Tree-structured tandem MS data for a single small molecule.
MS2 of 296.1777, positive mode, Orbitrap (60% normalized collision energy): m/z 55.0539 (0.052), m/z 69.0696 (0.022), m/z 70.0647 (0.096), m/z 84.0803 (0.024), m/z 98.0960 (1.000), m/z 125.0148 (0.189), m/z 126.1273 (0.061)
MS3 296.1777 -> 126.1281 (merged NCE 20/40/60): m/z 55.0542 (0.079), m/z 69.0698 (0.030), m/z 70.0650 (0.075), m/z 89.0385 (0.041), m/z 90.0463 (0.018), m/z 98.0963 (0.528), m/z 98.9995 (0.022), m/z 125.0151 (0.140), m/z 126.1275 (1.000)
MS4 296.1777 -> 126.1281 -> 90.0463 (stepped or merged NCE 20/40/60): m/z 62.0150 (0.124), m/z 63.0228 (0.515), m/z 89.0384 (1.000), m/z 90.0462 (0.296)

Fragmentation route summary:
C17H27ClNO+ -(C9H11ClO)-> C8H16N+ -(CH10N)-> C7H6+
1. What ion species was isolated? [M+H]+
2. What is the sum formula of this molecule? C17H26ClNO
3. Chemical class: Benzene and substituted derivatives / Halobenzenes
4. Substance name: Pitolisant
5. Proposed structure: Clc1ccc(CCCOCCCN2CCCCC2)cc1
